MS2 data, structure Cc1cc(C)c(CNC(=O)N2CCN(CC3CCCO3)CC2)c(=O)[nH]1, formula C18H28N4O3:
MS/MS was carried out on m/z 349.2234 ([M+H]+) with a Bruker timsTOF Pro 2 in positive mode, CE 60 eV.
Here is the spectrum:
[171.150, 14%]
[136.076, 100%]
[108.082, 26%]
[107.074, 3%]
[106.066, 2%]
[99.092, 2%]
[93.058, 15%]
[92.051, 3%]
[91.055, 2%]
[87.093, 4%]
[85.066, 4%]
